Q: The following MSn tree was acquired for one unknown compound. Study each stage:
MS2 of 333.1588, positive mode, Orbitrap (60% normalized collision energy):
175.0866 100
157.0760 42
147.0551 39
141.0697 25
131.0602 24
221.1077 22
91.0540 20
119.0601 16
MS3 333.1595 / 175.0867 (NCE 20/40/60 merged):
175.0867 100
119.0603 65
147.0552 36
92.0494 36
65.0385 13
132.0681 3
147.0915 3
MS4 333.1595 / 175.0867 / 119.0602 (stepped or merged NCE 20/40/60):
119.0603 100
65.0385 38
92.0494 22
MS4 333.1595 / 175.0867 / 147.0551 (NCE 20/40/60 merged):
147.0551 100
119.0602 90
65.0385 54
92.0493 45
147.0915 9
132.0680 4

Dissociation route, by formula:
C21H21N2O2+, minus C11H10O gives C10H11N2O+, minus C3H4O gives C7H7N2+
C21H21N2O2+, minus C11H10O gives C10H11N2O+, minus C2H4 gives C8H7N2O+
Q: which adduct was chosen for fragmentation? [M+H]+. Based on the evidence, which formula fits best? C21H20N2O2. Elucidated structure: COCc1nc2ccccc2n1CCOc1cccc2ccccc12.
